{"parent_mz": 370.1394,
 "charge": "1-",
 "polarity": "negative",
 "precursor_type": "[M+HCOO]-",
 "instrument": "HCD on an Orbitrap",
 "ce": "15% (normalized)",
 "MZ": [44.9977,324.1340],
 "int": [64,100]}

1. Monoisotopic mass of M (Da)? 325.1426
2. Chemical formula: C18H19N3O3
3. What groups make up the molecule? amide, benzene ring, pyridine
4. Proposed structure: CNC(=O)c1cc(C(=O)NC2CC2)cn(Cc2ccccc2)c1=O
